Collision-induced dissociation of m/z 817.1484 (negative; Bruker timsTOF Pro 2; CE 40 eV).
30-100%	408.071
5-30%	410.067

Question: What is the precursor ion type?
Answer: [2M-H]-
Question: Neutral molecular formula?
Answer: C17H19N3O5S2
